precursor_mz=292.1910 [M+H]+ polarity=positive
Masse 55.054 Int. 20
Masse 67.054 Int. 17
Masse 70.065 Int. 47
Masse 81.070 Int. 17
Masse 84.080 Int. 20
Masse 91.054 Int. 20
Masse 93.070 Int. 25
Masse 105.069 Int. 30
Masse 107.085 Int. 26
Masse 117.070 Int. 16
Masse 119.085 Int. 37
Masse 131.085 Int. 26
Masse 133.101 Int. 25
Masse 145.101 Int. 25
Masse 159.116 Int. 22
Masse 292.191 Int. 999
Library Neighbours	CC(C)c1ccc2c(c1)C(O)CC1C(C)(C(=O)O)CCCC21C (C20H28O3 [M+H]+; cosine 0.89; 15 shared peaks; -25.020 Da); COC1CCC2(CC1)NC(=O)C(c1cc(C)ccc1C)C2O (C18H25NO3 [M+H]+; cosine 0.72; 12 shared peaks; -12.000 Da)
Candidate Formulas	C17H25NO3 (+1.0 ppm), C10H25N7OS (-1.4 ppm), C15H27F2NS (+1.7 ppm), C12H26ClN5O (+3.9 ppm), C11H26N5O2P (+4.5 ppm); 6 CHNOPSFCl formulas within 5 ppm
Formula	C17H25NO3
Fragments	119.085 C9H11+, 70.065 C4H8N+
Class	Alkaloids and derivatives > Stemona alkaloids > Stenine-type alkaloids
Np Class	Alkaloids; Ornithine alkaloids
Smiles	CCC1C2CCCCN3C(=O)CC(C4C(C)C(=O)OC14)C23
Name	2-Oxostenine
Instrument	Orbitrap ID-X
Collision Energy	stepped or merged NCE 20/60
